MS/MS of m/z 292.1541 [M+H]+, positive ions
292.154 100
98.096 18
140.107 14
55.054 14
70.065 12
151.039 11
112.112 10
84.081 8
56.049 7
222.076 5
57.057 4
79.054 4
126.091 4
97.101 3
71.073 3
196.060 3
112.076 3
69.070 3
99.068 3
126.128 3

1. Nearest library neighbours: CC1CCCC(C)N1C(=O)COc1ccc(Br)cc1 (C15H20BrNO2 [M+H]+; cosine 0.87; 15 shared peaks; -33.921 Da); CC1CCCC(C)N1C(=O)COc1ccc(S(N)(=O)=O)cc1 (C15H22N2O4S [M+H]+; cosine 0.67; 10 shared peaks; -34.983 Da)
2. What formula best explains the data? C16H21NO4
3. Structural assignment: CC1CCCC(C)N1C(=O)COc1ccc(C(=O)O)cc1
4. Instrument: Orbitrap ID-X
5. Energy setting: NCE 20/45/60 merged
